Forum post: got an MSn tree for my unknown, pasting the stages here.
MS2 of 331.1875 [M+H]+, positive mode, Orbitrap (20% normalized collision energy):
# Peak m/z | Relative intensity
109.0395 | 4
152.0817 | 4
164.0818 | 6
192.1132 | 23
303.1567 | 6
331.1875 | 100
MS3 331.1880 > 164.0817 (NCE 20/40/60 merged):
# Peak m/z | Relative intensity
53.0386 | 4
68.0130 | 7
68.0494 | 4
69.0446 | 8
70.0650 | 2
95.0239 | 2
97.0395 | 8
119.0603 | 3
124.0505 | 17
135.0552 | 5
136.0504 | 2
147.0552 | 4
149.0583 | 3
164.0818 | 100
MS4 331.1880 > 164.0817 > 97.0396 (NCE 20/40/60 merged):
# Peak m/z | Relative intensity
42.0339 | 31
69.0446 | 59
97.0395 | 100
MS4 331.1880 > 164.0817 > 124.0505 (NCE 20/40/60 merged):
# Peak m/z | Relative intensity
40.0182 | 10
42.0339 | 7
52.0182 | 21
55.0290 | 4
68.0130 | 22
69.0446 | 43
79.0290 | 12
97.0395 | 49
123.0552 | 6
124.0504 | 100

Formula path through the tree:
C16H23N6O2+ -(C8H13N3O)-> C8H10N3O+ -(C4H5N)-> C4H5N2O+
C16H23N6O2+ -(C8H13N3O)-> C8H10N3O+ -(C3H4)-> C5H6N3O+
1. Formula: C16H22N6O2
2. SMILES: CCOc1nccnc1N1CCC(N(C)C(=O)c2ccnn2C)C1
3. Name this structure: N~5~-[1-(3-ETHOXY-2-PYRAZINYL)TETRAHYDRO-1H-PYRROL-3-YL]-N~5~,1-DIMETHYL-1H-PYRAZOLE-5-CARBOXAMIDE
